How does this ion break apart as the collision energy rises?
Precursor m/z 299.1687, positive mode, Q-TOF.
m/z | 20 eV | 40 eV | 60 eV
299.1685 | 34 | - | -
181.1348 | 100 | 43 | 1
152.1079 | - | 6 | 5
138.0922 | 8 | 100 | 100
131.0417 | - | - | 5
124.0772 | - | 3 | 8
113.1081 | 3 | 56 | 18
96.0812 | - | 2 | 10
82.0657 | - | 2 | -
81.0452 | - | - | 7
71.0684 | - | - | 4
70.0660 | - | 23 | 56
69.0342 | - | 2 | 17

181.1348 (C10H17N2O+) is most intense at low collision energy but is overtaken by 138.0922 (C8H12NO+) at high collision energy.
Q: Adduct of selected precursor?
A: [M+H]+
Q: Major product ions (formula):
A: 181.1348 C10H17N2O+, 138.0922 C8H12NO+, 113.1081 C6H13N2+, 96.0812 C6H10N+, 70.0660 C4H8N+, 69.0342 C4H5O+
Q: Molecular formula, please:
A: C14H20F2N4O
Q: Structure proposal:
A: O=C(NC1CCN(Cc2nccn2C(F)F)CC1)C1CC1
